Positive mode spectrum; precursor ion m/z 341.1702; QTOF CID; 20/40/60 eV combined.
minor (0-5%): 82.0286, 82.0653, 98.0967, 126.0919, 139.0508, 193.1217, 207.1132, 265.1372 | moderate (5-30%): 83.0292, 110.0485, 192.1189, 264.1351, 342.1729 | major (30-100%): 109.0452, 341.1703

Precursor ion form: [M+H]+. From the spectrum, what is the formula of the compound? C17H25FN2O2S. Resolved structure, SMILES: O=S(=O)(CC1CCC1)NC1CCN(Cc2ccccc2F)CC1.
